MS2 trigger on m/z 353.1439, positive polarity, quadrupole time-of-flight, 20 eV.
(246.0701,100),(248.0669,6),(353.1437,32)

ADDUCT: [M+H]+
NEUTRAL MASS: 352.1358
FORMULA: C19H20N4OS
SMILES: Cc1cccc(-n2c(C)nnc2SCC(=O)N(C)c2ccccc2)c1
